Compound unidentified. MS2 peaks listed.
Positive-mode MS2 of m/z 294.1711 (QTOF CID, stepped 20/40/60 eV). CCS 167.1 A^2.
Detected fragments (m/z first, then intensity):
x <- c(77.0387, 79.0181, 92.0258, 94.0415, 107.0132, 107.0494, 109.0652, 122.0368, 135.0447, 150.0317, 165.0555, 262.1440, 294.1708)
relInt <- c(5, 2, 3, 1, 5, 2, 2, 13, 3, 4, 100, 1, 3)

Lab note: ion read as [M+H]+, so M = 294.1711 - 1.0073 = 293.1638 Da.
Only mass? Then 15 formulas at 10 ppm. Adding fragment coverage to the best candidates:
C9H23N7O2S +1.5 ppm, 73%
C16H23NO4 +3.8 ppm, 100%
C14H25F2NOS +4.5 ppm, 76%
C11H24ClN5O2 +6.7 ppm, 74%
m/z 122.0368 fits C16H23NO4 (as C7H6O2+) and rules out C14H25F2NOS.
Going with C16H23NO4 here - most fragments fit it, +3.8 ppm off, RDBE 6.
Fragment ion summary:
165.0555 C9H9O3+, loss of C7H15NO
135.0447 C8H7O2+, loss of C8H17NO2; methylenedioxybenzyl or methoxybenzoyl
122.0368 C7H6O2+, loss of C9H18NO2
77.0387 C6H5+, loss of C10H19NO4; phenyl
These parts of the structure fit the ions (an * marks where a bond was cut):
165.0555 *C(=O)c1ccc(OC)cc1OC
135.0447 *c1ccc(OC)cc1OC
Output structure COC1CCCCC1NC(=O)c1ccc(OC)cc1OC, formula C16H23NO4.
